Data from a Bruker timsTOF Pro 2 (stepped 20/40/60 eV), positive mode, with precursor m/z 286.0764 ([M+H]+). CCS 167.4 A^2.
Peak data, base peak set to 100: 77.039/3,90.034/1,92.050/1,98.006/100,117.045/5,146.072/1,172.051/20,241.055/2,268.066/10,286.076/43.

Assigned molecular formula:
C13H11N5OS
Structure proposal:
O=C(NCc1nccs1)c1ncn(-c2ccccc2)n1
